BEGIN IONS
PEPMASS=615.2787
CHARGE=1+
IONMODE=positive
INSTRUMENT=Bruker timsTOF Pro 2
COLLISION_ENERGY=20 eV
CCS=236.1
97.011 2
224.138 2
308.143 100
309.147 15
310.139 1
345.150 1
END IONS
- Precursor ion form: [2M+H]+
- So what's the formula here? C15H21N3O2S
- Tentative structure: C1CCN(Cc2cccs2)CCN1C(=O)C1CCC(=O)N1
- Can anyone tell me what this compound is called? 5-{4-[(thiophen-2-yl)methyl]-1,4-diazepane-1-carbonyl}pyrrolidin-2-one
